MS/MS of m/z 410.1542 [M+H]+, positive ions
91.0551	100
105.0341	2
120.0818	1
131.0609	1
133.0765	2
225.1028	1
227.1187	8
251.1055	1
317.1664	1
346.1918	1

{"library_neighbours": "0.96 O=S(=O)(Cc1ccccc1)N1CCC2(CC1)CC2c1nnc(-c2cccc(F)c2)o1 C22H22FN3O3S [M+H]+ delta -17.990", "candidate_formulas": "C16H29Cl2N5OS (-0.2 ppm), C22H23N3O3S (+2.2 ppm), C21H26Cl2FN3 (-4.5 ppm); 147 CHNOPSFCl formulas within 10 ppm", "formula": "C22H23N3O3S", "precursor_ion": "C22H24N3O3S+", "fragments": "227.1187 C14H15N2O+; 91.0551 C7H7+", "smiles": "O=S(=O)(Cc1ccccc1)N1CCC2(CC1)CC2c1nnc(-c2ccccc2)o1", "instrument": "Bruker timsTOF Pro 2", "collision_energy": "40 eV", "ccs": "194.9"}
